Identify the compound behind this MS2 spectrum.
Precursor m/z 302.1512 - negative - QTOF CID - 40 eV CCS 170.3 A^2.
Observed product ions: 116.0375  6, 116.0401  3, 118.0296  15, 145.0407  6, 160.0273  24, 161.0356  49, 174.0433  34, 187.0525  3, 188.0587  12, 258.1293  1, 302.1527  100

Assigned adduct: [M-H]-. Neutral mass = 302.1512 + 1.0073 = 303.1585 Da.
At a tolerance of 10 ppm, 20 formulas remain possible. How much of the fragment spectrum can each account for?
C16H21N3O3 +0.6 ppm, 97%
C13H25ClF3NO +2.6 ppm, 80%
C12H25F3NO2P +3.2 ppm, 83%
C11H22ClN7O +3.4 ppm, 66%
The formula C16H21N3O3 best accounts for the observed fragments, at +0.6 ppm and RDBE 8.
Fragment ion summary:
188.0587 C10H8N2O2-, loss of C6H12NO
187.0525 C10H7N2O2-, loss of C6H13NO
145.0407 C8H5N2O-, loss of C8H15NO2
Fragments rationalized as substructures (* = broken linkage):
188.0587 *c1nc2ccccc2c(=O)n1CCO
187.0525 *c1nc2ccccc2c(=O)n1CCO
145.0407 *c1nc2ccccc2c(=O)n1*
All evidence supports C16H21N3O3 with the connectivity N(CC1CCCCO1)c1nc2ccccc2c(=O)n1CCO.
